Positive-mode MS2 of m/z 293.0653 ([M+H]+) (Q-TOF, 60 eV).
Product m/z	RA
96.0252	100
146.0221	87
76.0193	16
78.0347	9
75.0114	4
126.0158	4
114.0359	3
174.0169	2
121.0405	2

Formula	C13H7F3N4O
Smiles	FC(F)(F)c1ncccc1-c1nc(-c2ccccn2)no1
